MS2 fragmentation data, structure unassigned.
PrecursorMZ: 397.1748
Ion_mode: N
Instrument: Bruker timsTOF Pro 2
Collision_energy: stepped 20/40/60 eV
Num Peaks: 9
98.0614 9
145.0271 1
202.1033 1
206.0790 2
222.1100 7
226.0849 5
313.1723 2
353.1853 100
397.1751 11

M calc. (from [M-H]-): 397.1748 + 1.0073 = 398.1821 Da
formula_candidates=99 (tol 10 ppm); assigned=C20H25F3N2O3; error=+0.9 ppm; rdbe=8
Consistent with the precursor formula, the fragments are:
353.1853 C19H24F3N2O-, loss of carbon dioxide (CO2)
226.0849 C12H11F3N-, loss of C8H13NO3
222.1100 C13H14F2N-, loss of C7H10FNO3
98.0614 C5H8NO-, loss of C15H16F3NO2
Cleavage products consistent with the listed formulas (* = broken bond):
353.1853 *C1(C(=O)NCC2CCCN(C)C2c2ccc(C(F)(F)F)cc2)CCC1
226.0849 *C1CCCN(*)C1c1ccc(C(F)(F)F)cc1
98.0614 *NC(=O)C1(*)CCC1
Result: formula C20H25F3N2O3, SMILES CN1CCCC(CNC(=O)C2(C(=O)O)CCC2)C1c1ccc(C(F)(F)F)cc1
